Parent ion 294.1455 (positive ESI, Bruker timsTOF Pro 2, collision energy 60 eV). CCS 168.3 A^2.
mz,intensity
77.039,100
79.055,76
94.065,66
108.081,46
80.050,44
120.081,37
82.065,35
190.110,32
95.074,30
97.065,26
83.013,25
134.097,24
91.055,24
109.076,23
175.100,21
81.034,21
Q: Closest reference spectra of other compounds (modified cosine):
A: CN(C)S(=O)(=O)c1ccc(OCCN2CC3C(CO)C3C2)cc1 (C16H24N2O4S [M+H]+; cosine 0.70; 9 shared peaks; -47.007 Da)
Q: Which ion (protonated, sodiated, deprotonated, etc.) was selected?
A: [M+H]+
Q: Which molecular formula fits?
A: C14H19N3O4
Q: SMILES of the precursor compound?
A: O=C(C1C2CCCOC21)N1CCC(c2n[nH]c(=O)o2)CC1
Q: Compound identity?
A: 5-(1-{2-oxabicyclo[4.1.0]heptane-7-carbonyl}piperidin-4-yl)-2,3-dihydro-1,3,4-oxadiazol-2-one
